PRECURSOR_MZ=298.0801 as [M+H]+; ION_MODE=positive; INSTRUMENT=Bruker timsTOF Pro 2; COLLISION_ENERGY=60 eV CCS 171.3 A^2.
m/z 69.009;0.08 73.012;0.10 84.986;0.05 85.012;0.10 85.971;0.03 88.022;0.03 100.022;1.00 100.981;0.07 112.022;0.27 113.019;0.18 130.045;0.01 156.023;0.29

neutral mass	297.0718
formula	C11H15N5OS2
smiles	CCc1nnc(NC(=O)N(C)Cc2scnc2C)s1
